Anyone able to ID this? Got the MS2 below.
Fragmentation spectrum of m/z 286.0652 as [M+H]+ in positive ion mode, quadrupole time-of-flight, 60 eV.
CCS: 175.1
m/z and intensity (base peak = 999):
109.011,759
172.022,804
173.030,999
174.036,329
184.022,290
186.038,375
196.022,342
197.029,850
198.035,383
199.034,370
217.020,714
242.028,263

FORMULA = C14H11N3O2S
SMILES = Cn1nccc1C=Cc1nc2ccc(C(=O)O)cc2s1
